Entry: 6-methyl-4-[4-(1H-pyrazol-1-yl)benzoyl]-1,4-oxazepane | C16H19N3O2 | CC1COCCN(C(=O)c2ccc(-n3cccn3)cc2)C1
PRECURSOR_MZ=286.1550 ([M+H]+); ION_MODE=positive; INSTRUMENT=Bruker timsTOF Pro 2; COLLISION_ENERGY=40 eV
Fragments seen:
strong (>30%): 143.061 [C9H7N2+] 171.056 [C10H7N2O+]
medium (5-30%): 116.050 [C8H6N+] 142.053 [C9H6N2+]
weak (<5%): 89.039 [C7H5+] 115.055 117.045
Collision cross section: 168.3
